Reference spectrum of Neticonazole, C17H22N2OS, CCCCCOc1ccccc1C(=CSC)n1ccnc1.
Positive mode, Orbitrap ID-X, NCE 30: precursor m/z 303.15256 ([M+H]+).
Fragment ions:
mz,intensity,formula
41.03869,61,C3H5+
43.05434,73,C3H7+
61.01069,272,
69.04471,999,C3H5N2+
71.08553,99,C5H11+
117.07014,23,C9H9+
131.04924,37,C9H7O+
137.04205,660,C8H9S+
145.06496,36,C10H9O+
165.03709,576,C9H9OS+
187.11203,93,C13H15O+
207.12065,20,C13H19S+
303.15308,20,C17H23N2OS+
